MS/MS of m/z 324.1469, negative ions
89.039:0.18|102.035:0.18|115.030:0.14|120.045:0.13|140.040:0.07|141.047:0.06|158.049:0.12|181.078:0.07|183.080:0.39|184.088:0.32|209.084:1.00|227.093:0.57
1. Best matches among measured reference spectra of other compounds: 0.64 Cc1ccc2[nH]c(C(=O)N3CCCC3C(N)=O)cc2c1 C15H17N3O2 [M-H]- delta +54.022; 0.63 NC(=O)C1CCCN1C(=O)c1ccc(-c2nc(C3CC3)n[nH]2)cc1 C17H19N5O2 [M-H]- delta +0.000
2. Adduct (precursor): [M-H]-
3. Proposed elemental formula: C17H19N5O2
4. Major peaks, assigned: 227.093 C12H11N4O-; 209.084 C12H9N4-; 184.088 C11H10N3-
5. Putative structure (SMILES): O=C(NC1CC(=O)N(C)C1)c1ccc(-c2nc(C3CC3)n[nH]2)cc1
6. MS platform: Bruker timsTOF Pro 2
7. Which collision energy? 60 eV
8. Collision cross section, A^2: 204.1
